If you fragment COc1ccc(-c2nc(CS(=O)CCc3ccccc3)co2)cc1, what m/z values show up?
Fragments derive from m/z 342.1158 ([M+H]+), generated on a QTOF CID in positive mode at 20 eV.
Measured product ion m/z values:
strong (>30%): 188.0711 189.0786
medium (5-30%): 160.0763 135.0446 133.0654 137.0426
weak (<5%): 342.1168 238.0530
